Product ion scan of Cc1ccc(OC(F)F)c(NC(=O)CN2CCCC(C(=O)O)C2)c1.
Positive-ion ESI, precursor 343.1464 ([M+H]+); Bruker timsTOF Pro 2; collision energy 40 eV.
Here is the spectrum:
96.0812:3%;
99.0444:15%;
124.0764:12%;
142.0866:100%
Collision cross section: 179.8
